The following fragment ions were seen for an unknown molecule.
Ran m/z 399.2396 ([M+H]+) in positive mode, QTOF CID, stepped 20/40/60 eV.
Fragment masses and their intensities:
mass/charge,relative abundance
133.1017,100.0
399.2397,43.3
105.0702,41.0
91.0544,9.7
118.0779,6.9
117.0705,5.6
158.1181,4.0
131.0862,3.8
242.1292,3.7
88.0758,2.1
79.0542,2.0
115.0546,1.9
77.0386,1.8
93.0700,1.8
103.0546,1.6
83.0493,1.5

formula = C22H30N4O3
smiles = CC1CN(C(=O)Nc2ccnn2Cc2ccc(C(C)C)cc2)CC2(CCOC2)O1
